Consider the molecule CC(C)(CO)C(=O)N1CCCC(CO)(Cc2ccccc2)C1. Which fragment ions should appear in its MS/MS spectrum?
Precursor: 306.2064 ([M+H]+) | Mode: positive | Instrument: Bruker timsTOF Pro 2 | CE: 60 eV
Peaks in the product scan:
"MZ","abundance","Ion"
"73.0655","12","C4H9O+"
"82.0656","12","C5H8N+"
"91.0548","100","C7H7+"
"96.0814","28","C6H10N+"
"105.0706","31","C8H9+"
"117.0704","13","C9H9+"
"128.0625","18","C10H8+"
"129.0701","20","C10H9+"
